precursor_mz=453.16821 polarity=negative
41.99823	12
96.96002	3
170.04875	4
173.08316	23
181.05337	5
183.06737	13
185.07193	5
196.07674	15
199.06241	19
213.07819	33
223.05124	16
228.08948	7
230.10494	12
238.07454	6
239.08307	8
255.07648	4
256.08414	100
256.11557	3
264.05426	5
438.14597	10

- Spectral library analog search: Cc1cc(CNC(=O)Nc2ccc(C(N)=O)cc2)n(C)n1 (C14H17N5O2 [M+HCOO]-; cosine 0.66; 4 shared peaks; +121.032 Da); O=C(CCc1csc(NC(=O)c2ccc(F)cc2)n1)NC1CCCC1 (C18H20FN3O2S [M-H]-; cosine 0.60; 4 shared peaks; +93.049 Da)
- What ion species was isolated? [M-H]-
- Formula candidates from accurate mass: C25H22N6O3 (+0.3 ppm), C18H35F4O2PS2 (+0.6 ppm), C14H28Cl2F4N8 (+1.0 ppm), C11H24F5N10O2P (+2.9 ppm); 118 CHNOPSFCl formulas within 5 ppm
- Suggest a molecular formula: C25H22N6O3
- Can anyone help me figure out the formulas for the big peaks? 256.08414 C12H10N5O2-; 223.05124 C13H7N2O2-; 213.07819 C11H9N4O-; 199.06241 C10H7N4O-; 196.07674 C13H10NO-; 183.06737 C10H7N4-; 173.08316 C9H9N4-; 41.99823 CNO-
- Resolved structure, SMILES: Cc1nc(-c2ccc(NC(=O)CN3C(=O)NC(C)(c4ccc5ccccc5c4)C3=O)cc2)n[nH]1
- Instrument: Orbitrap ID-X
- Which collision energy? NCE 45%
